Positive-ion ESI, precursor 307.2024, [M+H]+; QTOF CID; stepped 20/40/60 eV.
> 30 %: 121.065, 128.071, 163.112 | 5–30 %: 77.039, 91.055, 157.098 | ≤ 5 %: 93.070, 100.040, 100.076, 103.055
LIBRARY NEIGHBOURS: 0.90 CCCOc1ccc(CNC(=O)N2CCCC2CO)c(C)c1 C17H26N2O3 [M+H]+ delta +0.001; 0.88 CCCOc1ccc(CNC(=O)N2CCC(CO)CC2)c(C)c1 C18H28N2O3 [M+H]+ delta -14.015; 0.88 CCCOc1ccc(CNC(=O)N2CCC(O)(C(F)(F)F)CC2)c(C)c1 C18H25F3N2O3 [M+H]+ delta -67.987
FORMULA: C17H26N2O3
FRAGMENTS: 163.112 C11H15O+, 128.071 C6H10NO2+, 121.065 C8H9O+
GROUPS: urea; benzene ring
SMILES: CCCOc1ccc(CNC(=O)N(C)C2CCOC2)c(C)c1
